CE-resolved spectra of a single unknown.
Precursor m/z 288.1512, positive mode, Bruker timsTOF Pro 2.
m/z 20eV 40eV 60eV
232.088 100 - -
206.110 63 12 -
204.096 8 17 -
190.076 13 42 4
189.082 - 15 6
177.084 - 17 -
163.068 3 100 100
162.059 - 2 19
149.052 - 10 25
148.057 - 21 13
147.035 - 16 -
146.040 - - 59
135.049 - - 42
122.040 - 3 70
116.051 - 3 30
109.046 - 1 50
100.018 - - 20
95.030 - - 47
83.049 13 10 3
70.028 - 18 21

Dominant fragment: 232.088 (C12H11FN3O+) at low energy, 163.068 (C9H8FN2+) at high energy.
How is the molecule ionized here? [M+H-CH3OH]+
Assigned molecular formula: C17H22FN3O2
Report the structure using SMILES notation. COC(C)(C)CC(=O)N1CCN(c2cccc(F)c2C#N)CC1
